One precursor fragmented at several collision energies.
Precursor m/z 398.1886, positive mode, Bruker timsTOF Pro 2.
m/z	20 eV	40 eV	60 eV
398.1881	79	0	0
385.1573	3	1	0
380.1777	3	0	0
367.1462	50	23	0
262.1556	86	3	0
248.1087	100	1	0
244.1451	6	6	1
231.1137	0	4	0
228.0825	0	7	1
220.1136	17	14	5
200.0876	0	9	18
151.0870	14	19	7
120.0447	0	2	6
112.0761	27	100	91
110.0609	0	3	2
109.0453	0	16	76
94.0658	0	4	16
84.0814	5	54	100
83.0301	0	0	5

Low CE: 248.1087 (C14H15FNO2+) most intense. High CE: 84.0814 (C5H10N+) most intense.
Adduct: [M+H]+
Fragments: 367.1462 C21H20FN2O3+; 248.1087 C14H15FNO2+; 220.1136 C13H15FNO+; 200.0876 C13H11FN+; 151.0870 C8H11N2O+; 112.0761 C6H10NO+; 109.0453 C7H6F+; 84.0814 C5H10N+
Formula: C22H24FN3O3
Name: 1-[2-(4-fluorophenyl)acetyl]-N-[3-(methylcarbamoyl)phenyl]piperidine-3-carboxamide
Smiles: CNC(=O)c1cccc(NC(=O)C2CCCN(C(=O)Cc3ccc(F)cc3)C2)c1
